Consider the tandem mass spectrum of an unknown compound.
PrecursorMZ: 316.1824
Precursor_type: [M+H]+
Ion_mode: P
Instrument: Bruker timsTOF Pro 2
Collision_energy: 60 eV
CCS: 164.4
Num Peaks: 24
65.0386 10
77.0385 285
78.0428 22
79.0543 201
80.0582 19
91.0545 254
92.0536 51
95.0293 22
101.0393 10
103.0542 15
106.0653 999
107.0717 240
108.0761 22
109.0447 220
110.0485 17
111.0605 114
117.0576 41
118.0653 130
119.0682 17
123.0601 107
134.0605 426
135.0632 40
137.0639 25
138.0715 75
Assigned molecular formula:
C18H22FN3O
Proposed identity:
N-({4-[(dimethylamino)methyl]-3-fluorophenyl}methyl)-2-(6-methylpyridin-3-yl)acetamide
Assigned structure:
Cc1ccc(CC(=O)NCc2ccc(CN(C)C)c(F)c2)cn1
